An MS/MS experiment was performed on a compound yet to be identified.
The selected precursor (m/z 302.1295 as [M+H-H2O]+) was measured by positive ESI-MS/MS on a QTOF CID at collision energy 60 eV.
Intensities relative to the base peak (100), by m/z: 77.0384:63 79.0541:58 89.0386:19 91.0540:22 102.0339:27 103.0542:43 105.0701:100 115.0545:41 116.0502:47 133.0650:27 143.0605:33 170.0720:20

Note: [M+H-H2O]+ assumed; M = 302.1295 + 17.0033 = 319.1328 Da.
The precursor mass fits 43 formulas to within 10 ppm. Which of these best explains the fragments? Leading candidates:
C16H18FN3O3 -1.4 ppm, 100%
C19H17N3O2 +2.2 ppm, 100%
C9H15F2N9O2 +3.5 ppm, 100%
Tied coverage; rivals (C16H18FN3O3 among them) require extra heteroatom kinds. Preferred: C19H17N3O2, +2.2 ppm, RDBE 13.
Fragments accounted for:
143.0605 C9H7N2+, loss of C10H9NO
116.0502 C8H6N+, loss of C11H10N2O
115.0545 C9H7+, loss of C10H9N3O
105.0701 C8H9+, loss of C11H7N3O
103.0542 C8H7+, loss of C11H9N3O
79.0541 C6H7+, loss of C13H9N3O
77.0384 C6H5+, loss of C13H11N3O; phenyl
Fragment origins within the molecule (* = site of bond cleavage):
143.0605 *c1ccccc1-n1cccn1
115.0545 *C1Cc2ccccc2C1*
ID: O=C(NC1c2ccccc2CC1O)c1ccccc1-n1cccn1  FORMULA: C19H17N3O2
